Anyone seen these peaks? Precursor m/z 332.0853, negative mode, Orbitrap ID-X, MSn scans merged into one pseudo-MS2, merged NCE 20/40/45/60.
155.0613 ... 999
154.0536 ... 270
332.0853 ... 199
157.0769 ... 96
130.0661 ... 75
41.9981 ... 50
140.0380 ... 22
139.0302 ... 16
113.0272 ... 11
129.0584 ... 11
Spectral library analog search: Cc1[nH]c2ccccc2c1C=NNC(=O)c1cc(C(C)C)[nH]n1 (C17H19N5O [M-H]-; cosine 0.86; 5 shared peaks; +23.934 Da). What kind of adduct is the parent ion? [M-H]-. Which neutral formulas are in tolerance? C16H13F2N3O3 (+0.2 ppm), C11H16F5N3OS (-2.5 ppm), C19H15N3OS (-3.0 ppm), C11H13F6N3O2 (+4.1 ppm), C12H22Cl2FNO4 (+4.8 ppm); 40 CHNOPSFCl formulas within 5 ppm. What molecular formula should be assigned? C19H15N3OS. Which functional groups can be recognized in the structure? amide; benzene ring; indole; thiophene. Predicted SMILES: Cc1[nH]c2ccccc2c1C=NNC(=O)c1csc2ccccc12.
